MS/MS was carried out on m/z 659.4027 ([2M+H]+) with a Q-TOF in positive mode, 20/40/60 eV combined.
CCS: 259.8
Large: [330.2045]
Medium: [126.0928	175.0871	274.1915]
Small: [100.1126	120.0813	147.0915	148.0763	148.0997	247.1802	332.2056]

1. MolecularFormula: C16H23N7O
2. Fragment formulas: 330.2045 C16H24N7O+; 147.0915 C9H11N2+; 126.0928 C7H12NO+; 120.0813 C8H10N+; 100.1126 C6H14N+
3. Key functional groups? amide, piperidine
4. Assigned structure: C1CCCN(C(=O)C2CCCN(c3ccc4nnnn4n3)C2)CC1
